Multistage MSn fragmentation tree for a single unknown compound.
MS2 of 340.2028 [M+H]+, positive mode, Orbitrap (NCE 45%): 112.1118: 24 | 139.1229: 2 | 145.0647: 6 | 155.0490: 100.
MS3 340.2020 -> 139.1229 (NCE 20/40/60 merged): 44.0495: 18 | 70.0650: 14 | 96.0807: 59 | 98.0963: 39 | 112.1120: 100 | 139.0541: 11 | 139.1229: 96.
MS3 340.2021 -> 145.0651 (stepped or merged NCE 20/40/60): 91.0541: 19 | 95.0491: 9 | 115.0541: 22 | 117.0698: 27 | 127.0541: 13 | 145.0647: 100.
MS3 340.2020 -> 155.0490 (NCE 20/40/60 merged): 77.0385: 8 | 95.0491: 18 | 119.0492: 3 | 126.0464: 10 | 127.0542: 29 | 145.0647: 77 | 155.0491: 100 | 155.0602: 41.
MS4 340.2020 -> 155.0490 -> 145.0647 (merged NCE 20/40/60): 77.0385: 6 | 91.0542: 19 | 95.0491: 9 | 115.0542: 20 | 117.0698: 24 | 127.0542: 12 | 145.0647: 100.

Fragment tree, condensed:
C20H26N3O2+ -(C12H11NO2)-> C8H15N2+
C20H26N3O2+ -(C9H19N3O)-> C11H7O+
Assigned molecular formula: C20H25N3O2
Report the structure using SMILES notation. c1c(C(=O)NCC(=O)NCC2CCN(C)CC2)ccc2ccccc12
